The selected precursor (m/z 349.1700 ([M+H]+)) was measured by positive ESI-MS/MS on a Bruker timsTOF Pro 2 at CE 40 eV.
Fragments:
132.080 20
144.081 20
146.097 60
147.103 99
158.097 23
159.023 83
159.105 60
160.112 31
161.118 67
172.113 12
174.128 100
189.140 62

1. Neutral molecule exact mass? 348.1620
2. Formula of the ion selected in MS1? C17H25N4O2S+
3. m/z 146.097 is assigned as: C10H12N+
4. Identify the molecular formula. C17H24N4O2S
5. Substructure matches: aniline nitrogen, sulfonamide, benzene ring, pyrrolidine, pyrazole
6. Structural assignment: Cc1cnn(C)c1S(=O)(=O)N1CCCC1c1cccc(N(C)C)c1
